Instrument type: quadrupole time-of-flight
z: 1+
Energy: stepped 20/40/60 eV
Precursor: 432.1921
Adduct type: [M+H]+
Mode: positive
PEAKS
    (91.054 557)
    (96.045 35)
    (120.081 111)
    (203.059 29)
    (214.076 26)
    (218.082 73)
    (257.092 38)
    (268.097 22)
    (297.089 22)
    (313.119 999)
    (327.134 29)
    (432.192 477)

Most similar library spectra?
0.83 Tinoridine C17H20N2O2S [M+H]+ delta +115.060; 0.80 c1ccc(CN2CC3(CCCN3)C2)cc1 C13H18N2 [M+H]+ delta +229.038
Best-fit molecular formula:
C25H25N3O4
Fragment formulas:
313.119 C17H17N2O4+; 257.092 C14H13N2O3+; 120.081 C8H10N+; 91.054 C7H7+
Which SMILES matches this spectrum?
C(=Cc1cc(OC)c2c(c1)OCCO2)c1nc2c(c(=O)[nH]1)CN(Cc1ccccc1)CC2
